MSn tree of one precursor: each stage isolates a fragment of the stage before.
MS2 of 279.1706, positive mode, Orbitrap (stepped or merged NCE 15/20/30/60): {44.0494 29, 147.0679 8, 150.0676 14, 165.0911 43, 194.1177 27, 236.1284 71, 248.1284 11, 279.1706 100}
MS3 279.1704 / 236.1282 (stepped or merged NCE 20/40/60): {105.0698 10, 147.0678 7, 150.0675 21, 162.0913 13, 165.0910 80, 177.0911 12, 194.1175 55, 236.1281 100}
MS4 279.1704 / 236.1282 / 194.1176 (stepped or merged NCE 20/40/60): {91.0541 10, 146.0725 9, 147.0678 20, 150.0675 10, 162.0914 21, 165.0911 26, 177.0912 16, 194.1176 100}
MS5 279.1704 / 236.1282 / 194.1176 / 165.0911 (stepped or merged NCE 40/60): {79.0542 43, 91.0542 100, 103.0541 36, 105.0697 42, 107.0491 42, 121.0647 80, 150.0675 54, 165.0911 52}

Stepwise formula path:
C15H23N2O3+, minus C2H5N gives C13H18NO3+, minus C2H2O gives C11H16NO2+, minus CH3N gives C10H13O2+
Which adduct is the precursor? [M+H]+
What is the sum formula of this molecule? C15H22N2O3
Connectivity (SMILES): CNCCC(=O)N1CCc2cc(OC)c(OC)cc2C1
